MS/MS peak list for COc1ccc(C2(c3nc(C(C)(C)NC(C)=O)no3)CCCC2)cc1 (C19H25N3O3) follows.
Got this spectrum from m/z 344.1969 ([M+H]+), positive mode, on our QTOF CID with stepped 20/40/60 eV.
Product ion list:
'77.040','3'
'91.055','4'
'100.076','23'
'121.065','100'
'134.073','3'
'175.112','94'
'177.102','4'
'285.160','54'
'302.187','12'
'344.197','50'
